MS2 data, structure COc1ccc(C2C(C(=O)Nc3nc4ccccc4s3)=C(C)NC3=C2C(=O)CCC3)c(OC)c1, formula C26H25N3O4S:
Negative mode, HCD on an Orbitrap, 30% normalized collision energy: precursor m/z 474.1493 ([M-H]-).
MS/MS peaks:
137.0599/53 C8H9O2-
149.0170/1000 C7H5N2S-
160.0758/214 C10H10NO-
298.1436/213 C18H20NO3-
336.0803/203 C18H14N3O2S-
